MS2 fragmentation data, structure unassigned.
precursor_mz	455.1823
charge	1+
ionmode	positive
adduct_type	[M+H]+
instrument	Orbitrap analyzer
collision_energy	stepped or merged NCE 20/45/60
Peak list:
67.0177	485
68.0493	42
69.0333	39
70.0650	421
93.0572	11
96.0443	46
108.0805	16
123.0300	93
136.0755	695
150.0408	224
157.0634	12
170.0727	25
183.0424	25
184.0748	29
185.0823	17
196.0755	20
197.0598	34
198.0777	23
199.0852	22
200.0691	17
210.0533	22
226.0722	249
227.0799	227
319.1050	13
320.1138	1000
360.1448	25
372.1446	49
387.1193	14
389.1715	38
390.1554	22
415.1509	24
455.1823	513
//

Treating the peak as [M+H]+ leaves a neutral of 455.1823 - 1.0073 = 454.1750 Da.
121 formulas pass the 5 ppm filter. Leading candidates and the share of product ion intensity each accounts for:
C25H30N2O2S2 +0.3 ppm, 98%
C25H22N6O3 -0.7 ppm, 100%
C16H24FN10O3P -0.9 ppm, 100%
C21H26F3N4O2P +1.0 ppm, 100%
C20H23ClN10O +1.2 ppm, 100%
Equal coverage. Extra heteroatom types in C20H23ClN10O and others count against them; C25H22N6O3 stands (-0.7 ppm, RDBE 18).
Annotated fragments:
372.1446 C21H18N5O2+, loss of C4H5NO
320.1138 C17H14N5O2+, loss of C8H9NO
226.0722 C11H8N5O+, loss of C14H15NO2
150.0408 C5H4N5O+, loss of C20H19NO2
136.0755 C8H10NO+, loss of C17H13N5O2
96.0443 C5H6NO+, loss of C20H17N5O2
70.0650 C4H8N+, loss of C21H15N5O3; pyrrolinium (proline/pyrrolidine immonium)
68.0493 C4H6N+, loss of C21H17N5O3
67.0177 C4H3O+, loss of C21H20N6O2
Substructures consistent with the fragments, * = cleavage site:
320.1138 *n1c(=O)n(-c2ccc(Oc3ccccc3)cc2)c2c(N)ncnc21
226.0722 *c1ccc(-n2c(=O)n(*)c3ncnc(N)c32)cc1
150.0408 *n1c(=O)n(*)c2c(N)ncnc21
136.0755 *C1CCN(C(=O)C#CC)C1
Our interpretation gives Tirabrutinib (C25H22N6O3): CC#CC(=O)N1CCC(n2c(=O)n(-c3ccc(Oc4ccccc4)cc3)c3c(N)ncnc32)C1
